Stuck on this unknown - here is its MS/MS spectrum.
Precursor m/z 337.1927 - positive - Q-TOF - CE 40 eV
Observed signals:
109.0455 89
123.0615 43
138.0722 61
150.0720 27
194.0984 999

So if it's [M+H]+, the molecule itself is 337.1927 - 1.0073 = 336.1854 Da.
Accurate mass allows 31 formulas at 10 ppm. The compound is C18H25FN2O3 (+1.5 ppm, 7 rings plus double bonds).
How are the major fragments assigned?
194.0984 C11H13FNO+, loss of C7H13NO2
138.0722 C8H9FN+, loss of C10H17NO3
109.0455 C7H6F+, loss of C11H20N2O3; fluorobenzyl
Parts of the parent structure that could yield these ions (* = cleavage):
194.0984 *C(c1cccc(F)c1)N1CCOCC1
109.0455 *C(*)c1cccc(F)c1
Matched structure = 2-(3-fluorophenyl)-2-(morpholin-4-yl)-N-[2-(oxolan-2-yl)ethyl]acetamide, C18H25FN2O3, O=C(NCCC1CCCO1)C(c1cccc(F)c1)N1CCOCC1
